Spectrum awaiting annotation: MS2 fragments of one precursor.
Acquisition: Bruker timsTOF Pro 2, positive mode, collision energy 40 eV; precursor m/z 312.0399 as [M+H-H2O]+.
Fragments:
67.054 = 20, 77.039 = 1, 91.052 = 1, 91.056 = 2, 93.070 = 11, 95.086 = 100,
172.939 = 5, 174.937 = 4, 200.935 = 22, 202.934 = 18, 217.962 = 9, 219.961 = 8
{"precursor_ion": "C14H16BrFNO+", "formula": "C14H17BrFNO2", "smiles": "CC1(O)CCC(NC(=O)c2ccc(Br)c(F)c2)CC1"}
